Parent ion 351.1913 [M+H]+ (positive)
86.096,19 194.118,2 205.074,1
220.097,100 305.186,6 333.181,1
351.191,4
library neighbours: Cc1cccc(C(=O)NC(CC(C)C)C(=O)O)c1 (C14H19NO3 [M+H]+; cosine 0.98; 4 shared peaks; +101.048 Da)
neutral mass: 350.1842
formula: C18H26N2O5
neutral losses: CH2O2 (formic acid (or H2O + CO)) to 305.186
diagnostic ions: 86.096 = leucine/isoleucine immonium
smiles: CC(C)CC(NC(=O)N1CCc2cc(OC)c(OC)cc2C1)C(=O)O
instrument: Orbitrap ID-X
collision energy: NCE 20%
